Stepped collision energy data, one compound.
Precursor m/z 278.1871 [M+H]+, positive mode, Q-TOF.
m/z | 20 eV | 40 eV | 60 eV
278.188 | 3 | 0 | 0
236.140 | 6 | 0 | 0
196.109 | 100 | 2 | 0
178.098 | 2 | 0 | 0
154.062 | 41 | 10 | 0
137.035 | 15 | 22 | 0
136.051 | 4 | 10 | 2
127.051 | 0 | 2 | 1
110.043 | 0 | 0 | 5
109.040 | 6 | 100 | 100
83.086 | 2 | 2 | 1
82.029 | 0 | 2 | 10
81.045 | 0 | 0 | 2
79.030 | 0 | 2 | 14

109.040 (C5H5N2O+) becomes the base peak at high energy, while 196.109 (C9H14N3O2+) holds that role at low energy.
{"formula": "C15H23N3O2", "smiles": "COc1cncc(C(=O)N(C(C)C)C2CCCCC2)n1", "name": "N-cyclohexyl-6-methoxy-N-(propan-2-yl)pyrazine-2-carboxamide"}
